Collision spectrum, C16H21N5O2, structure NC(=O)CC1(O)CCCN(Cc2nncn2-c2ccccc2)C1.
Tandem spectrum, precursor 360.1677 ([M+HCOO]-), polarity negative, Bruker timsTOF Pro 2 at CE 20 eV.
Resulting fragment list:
strong (>30%): 314.1619 [C16H20N5O2-] 255.1256 [C14H15N4O-]
medium (5-30%): 117.0464 158.0727 [C9H8N3-] 315.1470
